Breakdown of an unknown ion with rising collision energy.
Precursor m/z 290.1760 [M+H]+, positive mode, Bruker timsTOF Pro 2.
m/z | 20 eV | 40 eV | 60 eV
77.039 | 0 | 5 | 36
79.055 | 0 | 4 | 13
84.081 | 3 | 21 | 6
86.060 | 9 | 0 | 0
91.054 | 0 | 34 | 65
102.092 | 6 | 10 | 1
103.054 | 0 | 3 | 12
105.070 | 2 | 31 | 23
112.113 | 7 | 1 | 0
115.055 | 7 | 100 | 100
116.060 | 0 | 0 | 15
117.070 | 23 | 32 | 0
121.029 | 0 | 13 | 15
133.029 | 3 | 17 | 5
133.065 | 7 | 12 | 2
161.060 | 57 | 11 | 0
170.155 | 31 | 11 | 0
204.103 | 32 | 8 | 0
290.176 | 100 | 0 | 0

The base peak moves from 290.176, C17H24NO3+, at the lowest energy to 115.055, C9H7+, at the highest.
Which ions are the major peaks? 204.103 C12H14NO2+; 161.060 C10H9O2+; 133.065 C9H9O+; 133.029 C8H5O2+; 121.029 C7H5O2+; 117.070 C9H9+; 115.055 C9H7+; 105.070 C8H9+
Which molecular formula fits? C17H23NO3
Elucidated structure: CC1N(C(=O)c2ccccc2OC2CC2)CCOC1(C)C
